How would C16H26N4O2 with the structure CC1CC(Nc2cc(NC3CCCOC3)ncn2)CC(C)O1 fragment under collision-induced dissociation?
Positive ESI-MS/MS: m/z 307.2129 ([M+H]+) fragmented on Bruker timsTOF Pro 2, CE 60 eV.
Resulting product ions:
strong (>30%): 84.0559 111.0673 135.0672 150.1031 195.1240
medium (5-30%): 67.0546 81.0450 85.0649 108.0558 137.0832 168.1138 221.1416
CCS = 183.8
